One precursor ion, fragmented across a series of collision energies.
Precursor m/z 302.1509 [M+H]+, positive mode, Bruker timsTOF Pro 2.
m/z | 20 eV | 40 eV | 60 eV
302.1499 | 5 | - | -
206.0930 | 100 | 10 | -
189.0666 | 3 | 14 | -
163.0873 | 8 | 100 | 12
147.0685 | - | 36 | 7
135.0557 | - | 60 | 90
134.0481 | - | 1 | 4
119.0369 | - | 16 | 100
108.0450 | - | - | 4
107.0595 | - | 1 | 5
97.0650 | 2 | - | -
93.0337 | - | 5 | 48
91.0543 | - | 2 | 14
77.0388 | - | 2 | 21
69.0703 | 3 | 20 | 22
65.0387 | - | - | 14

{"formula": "C16H19N3O3", "smiles": "CCOc1ccc(-c2nnc(NC(=O)C3CCCC3)o2)cc1", "name": "N-[5-(4-ethoxyphenyl)-1,3,4-oxadiazol-2-yl]cyclopentanecarboxamide"}
